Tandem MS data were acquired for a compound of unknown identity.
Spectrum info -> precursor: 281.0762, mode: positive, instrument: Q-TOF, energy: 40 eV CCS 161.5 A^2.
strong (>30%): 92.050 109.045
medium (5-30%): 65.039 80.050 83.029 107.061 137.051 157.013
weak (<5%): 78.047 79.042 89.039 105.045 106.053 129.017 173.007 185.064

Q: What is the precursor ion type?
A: [M+H]+
Q: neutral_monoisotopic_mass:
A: 280.0682
Q: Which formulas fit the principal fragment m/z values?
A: 157.013 C7H6FOS+; 109.045 C7H6F+; 107.061 C6H7N2+; 92.050 C6H6N+; 80.050 C5H6N+
Q: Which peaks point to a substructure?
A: 109.045 = fluorobenzyl
Q: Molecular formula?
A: C13H13FN2O2S
Q: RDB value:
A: 8
Q: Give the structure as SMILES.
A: Cc1cc(S(=O)(=O)NCc2ccccn2)ccc1F
Q: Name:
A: 4-fluoro-3-methyl-N-[(pyridin-2-yl)methyl]benzene-1-sulfonamide
